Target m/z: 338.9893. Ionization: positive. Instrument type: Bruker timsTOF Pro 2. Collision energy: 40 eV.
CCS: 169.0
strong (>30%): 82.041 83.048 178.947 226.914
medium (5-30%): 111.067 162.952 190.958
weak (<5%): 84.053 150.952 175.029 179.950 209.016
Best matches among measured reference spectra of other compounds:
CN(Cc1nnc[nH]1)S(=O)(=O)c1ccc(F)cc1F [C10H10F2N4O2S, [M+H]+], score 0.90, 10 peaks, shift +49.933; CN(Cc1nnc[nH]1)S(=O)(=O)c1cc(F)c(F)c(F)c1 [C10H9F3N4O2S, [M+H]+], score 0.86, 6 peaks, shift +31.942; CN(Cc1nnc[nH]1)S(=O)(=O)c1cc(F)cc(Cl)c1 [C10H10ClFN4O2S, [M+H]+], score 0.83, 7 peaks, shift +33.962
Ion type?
[M+H]+
Neutral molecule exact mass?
337.9807
Formula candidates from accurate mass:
C19H2F4S (+2.0 ppm), C10H9Cl2FN4O2S (+3.8 ppm), C10H2F4N2O7 (+6.5 ppm); 117 CHNOPSFCl formulas within 10 ppm
What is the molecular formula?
C10H9Cl2FN4O2S
Structure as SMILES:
CN(Cc1nnc[nH]1)S(=O)(=O)c1c(Cl)cc(F)cc1Cl
Identified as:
2,6-dichloro-4-fluoro-N-methyl-N-[(4H-1,2,4-triazol-3-yl)methyl]benzene-1-sulfonamide
